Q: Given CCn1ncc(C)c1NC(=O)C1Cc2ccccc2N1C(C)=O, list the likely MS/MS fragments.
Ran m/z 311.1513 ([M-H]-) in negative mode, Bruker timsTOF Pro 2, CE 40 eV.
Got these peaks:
(96.0571 100) = C4H6N3-; (116.0504 17) = C8H6N-; (124.0875 36) = C6H10N3-; (144.0448 6) = C9H6NO-; (241.1096 3) = C13H13N4O-; (269.1414 39) = C15H17N4O-
CCS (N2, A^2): 173.7
